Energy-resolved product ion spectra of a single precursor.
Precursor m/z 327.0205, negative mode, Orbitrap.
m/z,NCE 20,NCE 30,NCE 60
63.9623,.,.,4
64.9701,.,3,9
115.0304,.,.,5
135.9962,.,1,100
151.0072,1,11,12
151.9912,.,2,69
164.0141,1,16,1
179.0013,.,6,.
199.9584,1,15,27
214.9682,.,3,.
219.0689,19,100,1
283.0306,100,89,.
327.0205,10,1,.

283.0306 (C12H12ClN2O2S-) dominates at low energy and 135.9962 (C7H3ClN-) at high energy.
- PRECURSOR_TYPE: [M-H]-
- Can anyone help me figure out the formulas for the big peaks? 283.0306 C12H12ClN2O2S-; 199.9584 C7H3ClNO2S-; 135.9962 C7H3ClN-
- Assigned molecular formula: C13H13ClN2O4S
- Output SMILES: c1c(S(=O)(=O)N2CC(C)C(C(=O)O)C2)ccc(C#N)c1Cl
- Identify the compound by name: rac-(3R,4R)-1-(3-chloro-4-cyanobenzenesulfonyl)-4-methylpyrrolidine-3-carboxylic acid
